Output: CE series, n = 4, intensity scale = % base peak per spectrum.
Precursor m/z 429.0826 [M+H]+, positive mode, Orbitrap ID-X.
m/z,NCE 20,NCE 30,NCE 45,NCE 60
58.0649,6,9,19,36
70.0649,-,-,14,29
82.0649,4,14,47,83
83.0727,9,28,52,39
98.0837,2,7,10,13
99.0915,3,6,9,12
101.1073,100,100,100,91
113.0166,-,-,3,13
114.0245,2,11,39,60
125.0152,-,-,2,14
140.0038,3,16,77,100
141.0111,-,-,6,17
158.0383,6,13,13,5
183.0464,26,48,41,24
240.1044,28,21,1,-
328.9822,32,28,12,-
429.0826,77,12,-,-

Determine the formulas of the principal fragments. 328.9822 C12H10ClN2O3S2+; 141.0111 C5H5N2OS+; 125.0152 C7H6Cl+; 114.0245 C4H6N2S+; 113.0166 C4H5N2S+; 101.1073 C5H13N2+; 99.0915 C5H11N2+; 98.0837 C5H10N2+. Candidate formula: C17H21ClN4O3S2. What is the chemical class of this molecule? Benzenoids > Benzene and substituted derivatives > Benzenesulfonamides. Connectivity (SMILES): Cc1c(Cl)cccc1S(=O)(=O)Nc1nc(CC(=O)N2CCN(C)CC2)cs1.
